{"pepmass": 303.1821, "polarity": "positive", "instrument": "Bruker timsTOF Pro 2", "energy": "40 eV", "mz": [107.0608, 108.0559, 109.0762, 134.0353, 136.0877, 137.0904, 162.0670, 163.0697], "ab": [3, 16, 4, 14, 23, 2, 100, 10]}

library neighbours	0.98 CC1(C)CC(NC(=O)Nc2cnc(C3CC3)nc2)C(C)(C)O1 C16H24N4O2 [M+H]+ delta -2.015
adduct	[M+H]+
formula	C16H22N4O2
groups	urea, pyrimidine
name	3-(2-cyclopropyloxan-4-yl)-1-(2-cyclopropylpyrimidin-5-yl)urea
smiles	O=C(Nc1cnc(C2CC2)nc1)NC1CCOC(C2CC2)C1
